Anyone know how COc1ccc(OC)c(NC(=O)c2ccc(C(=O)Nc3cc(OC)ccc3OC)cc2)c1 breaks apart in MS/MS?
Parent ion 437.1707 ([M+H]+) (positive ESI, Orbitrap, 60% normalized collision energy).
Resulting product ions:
|M/Z|intensity|
|---|---|
|103.0174|0.06|
|104.0252|0.53|
|105.0330|0.08|
|136.0150|0.16|
|138.0545|0.08|
|213.0783|0.21|
|225.0783|1.00|
|241.0734|0.16|
|255.0889|0.18|
|256.0967|0.20|
|257.0681|0.24|
|288.0866|0.05|
